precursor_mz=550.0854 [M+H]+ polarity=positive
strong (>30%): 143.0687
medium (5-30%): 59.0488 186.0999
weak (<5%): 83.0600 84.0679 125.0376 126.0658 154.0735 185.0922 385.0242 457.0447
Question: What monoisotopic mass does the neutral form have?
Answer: 549.0784
Question: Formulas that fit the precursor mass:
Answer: C21H22ClF2N3O8S (-0.5 ppm), C18H21F5N3O7PS (+4.2 ppm), C29H17ClN5O3P (+4.3 ppm); 336 CHNOPSFCl formulas within 5 ppm
Question: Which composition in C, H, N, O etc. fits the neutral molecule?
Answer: C21H22ClF2N3O8S
Question: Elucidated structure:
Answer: COCCOC(=O)N1CCN(S(=O)(=O)c2cc(F)c(Oc3ccc(Cl)cc3)c(F)c2)C(C(=O)NO)C1
Question: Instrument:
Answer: Orbitrap ID-X
Question: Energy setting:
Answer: 30% (normalized)
